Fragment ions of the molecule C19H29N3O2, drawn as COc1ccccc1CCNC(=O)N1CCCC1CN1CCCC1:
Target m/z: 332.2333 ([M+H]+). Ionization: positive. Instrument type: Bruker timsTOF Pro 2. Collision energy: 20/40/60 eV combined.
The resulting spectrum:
m/z (Th)  I
72.081  65
79.054  66
84.081  828
103.055  66
105.070  205
135.081  377
155.155  999
181.134  83
261.160  211
332.234  573
